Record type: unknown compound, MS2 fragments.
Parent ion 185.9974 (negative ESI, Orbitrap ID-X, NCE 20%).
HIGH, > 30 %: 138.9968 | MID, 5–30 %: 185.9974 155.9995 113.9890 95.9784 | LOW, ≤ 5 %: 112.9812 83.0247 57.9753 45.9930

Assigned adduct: [M-H]-. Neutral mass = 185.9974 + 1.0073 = 187.0047 Da.
Accurate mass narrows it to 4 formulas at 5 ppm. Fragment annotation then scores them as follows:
C4H7ClFNO4 -0.5 ppm, 90%
C3H7F2N3S2 -1.4 ppm, 3%
C5H5N3O3S -2.6 ppm, 100%
In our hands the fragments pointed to C5H5N3O3S: -2.6 ppm, RDBE 5.
Product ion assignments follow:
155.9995 C5H4N2O2S-, loss of nitric oxide (NO)
138.9968 C5H3N2OS-, loss of HNO2
113.9890 C3H2N2OS-, loss of C2H2NO2
112.9812 C3HN2OS-, loss of C2H3NO2
95.9784 C3N2S-, loss of C2H4NO3
Cleaved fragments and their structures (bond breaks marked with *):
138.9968 *c1cnc(NC(C)=O)s1
113.9890 *c1ncc([N+](*)=O)s1
112.9812 *c1ncc([N+](*)=O)s1
95.9784 *Nc1ncc(*)s1
How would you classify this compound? N-arylamides
Name: Nithiamide; Formula: C5H5N3O3S; SMILES: CC(=O)Nc1ncc([N+](=O)[O-])s1
